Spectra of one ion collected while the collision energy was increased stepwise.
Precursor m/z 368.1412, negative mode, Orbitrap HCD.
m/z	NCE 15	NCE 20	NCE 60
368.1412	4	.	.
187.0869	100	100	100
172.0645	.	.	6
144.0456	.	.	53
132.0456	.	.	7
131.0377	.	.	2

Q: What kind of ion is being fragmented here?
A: [M-H]-
Q: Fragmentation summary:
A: 187.0869 C11H11N2O-; 144.0456 C9H6NO-
Q: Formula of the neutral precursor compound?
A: C20H20FN3O3
Q: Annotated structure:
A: COc1cc(F)cc(CNC(=O)N2CCC3(C2)C(=O)Nc2ccccc23)c1
